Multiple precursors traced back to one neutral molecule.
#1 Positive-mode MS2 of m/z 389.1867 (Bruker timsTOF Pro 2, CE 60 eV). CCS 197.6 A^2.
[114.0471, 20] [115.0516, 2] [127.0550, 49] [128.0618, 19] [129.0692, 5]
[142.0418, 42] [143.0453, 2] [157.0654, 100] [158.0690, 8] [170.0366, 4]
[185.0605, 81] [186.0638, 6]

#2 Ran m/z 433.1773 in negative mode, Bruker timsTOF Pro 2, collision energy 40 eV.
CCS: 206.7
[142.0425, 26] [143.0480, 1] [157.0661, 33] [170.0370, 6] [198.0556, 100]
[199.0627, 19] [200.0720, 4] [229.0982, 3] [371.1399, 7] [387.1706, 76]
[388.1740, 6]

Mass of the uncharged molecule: 388.1794 from 389.1867 as [M+H]+, 388.1791 from 433.1773 as [M+HCOO]-.
Formula: C24H24N2O3
Fragments: from the [M+H]+ precursor, 185.0605 C12H9O2+, 157.0654 C11H9O+, 142.0418 C10H6O+, 127.0550 C10H7+, 114.0471 C9H6+
Smiles: COc1ccc(C(=O)NCC2CC(=O)N(C)C2c2ccccc2)c2ccccc12
